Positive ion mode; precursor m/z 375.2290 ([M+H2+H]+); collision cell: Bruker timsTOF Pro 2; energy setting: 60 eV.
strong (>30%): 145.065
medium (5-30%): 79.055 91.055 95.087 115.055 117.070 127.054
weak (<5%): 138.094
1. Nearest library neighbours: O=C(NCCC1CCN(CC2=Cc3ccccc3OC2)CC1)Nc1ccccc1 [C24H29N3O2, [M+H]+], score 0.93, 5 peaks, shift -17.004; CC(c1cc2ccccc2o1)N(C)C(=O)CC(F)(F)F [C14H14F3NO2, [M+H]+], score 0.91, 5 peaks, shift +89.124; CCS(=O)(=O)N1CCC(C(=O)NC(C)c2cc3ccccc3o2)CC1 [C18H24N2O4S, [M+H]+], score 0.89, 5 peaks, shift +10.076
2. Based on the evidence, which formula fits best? C21H28N2O4
3. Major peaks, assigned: 145.065 C10H9O+; 127.054 C10H7+; 117.070 C9H9+; 115.055 C9H7+; 95.087 C7H11+; 91.055 C7H7+; 79.055 C6H7+
4. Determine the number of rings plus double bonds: 9
5. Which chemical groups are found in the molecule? urea, benzene ring, furan
6. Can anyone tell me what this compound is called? 3-{3-ethoxy-7-oxaspiro[3.5]nonan-1-yl}-1-[(2-methyl-1-benzofuran-3-yl)methyl]urea
7. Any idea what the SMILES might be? CCOC1CC(NC(=O)NCc2c(C)oc3ccccc23)C12CCOCC2
